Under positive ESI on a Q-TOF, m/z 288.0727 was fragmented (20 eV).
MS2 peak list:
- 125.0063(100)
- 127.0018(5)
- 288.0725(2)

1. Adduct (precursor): [M+H]+
2. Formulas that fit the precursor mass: C12H17NO3S2 (+1.5 ppm), C8H16F2N3O2PS (-5.1 ppm), C15H8F3N3 (-5.6 ppm), C11H12F2N3O2P (+6.6 ppm); 37 CHNOPSFCl formulas within 10 ppm
3. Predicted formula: C12H17NO3S2
4. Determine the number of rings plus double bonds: 5
5. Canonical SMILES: Cc1cscc1C(=O)N1CCS(=O)(=O)C(C)C1C
